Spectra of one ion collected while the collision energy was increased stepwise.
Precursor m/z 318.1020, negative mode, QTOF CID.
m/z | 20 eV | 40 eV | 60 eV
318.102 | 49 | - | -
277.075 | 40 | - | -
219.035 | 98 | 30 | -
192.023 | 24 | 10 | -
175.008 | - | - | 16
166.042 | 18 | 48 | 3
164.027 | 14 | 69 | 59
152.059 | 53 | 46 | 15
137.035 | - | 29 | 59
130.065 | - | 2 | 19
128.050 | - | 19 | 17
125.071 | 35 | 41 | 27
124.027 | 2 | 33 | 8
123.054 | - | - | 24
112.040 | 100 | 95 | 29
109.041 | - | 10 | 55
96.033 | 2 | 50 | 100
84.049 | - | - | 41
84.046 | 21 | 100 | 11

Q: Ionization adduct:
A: [M-H]-
Q: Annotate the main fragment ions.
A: 277.075 C14H14ClN2O2-; 192.023 C10H7ClNO-; 166.042 C9H9ClN-; 164.027 C9H7ClN-; 137.035 C6H5N2O2-; 130.065 C9H8N-; 128.050 C9H6N-; 125.071 C6H9N2O-
Q: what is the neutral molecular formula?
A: C16H18ClN3O2
Q: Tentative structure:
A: CCc1onc(C)c1NC(=O)N1CCc2cc(Cl)ccc2C1
